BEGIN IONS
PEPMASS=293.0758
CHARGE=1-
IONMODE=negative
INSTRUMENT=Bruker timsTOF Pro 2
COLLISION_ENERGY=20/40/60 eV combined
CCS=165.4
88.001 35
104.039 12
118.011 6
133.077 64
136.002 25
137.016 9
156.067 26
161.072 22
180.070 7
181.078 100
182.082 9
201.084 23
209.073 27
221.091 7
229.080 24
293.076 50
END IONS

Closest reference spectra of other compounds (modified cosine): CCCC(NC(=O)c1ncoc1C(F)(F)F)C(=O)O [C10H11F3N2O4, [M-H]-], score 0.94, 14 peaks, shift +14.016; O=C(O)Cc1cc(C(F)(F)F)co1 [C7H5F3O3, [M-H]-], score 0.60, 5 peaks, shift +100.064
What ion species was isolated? [M-H]-
Mass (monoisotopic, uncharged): 294.0827
Assigned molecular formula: C11H13F3N2O4
What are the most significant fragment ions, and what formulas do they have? 209.073 C10H10FN2O2-; 156.067 C7H10NO3-; 133.077 C8H9N2-
Product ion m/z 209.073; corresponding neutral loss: CH2F2O2
Which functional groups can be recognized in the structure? carboxylic acid, amide, trifluoromethyl
What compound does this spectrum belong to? 2-{[5-(trifluoromethyl)-1,3-oxazol-4-yl]formamido}hexanoic acid
Predicted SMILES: C(C)CCC(NC(=O)c1ncoc1C(F)(F)F)C(=O)O
